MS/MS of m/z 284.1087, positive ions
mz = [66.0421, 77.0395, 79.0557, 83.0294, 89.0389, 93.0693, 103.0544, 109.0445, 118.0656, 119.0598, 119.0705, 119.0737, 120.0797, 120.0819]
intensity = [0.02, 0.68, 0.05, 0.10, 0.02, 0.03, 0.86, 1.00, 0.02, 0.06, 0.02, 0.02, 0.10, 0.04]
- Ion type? [M+H-H2O]+
- From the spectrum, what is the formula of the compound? C17H16FNO3
- Determine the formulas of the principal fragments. 120.0797 C8H10N+, 109.0445 C7H6F+, 103.0544 C8H7+
- Structure, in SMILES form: c1ccc(C(CNC(=O)Cc2ccc(F)cc2)C(=O)O)cc1
- MS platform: Bruker timsTOF Pro 2
- Collision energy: 60 eV
- Collision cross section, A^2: 164.3
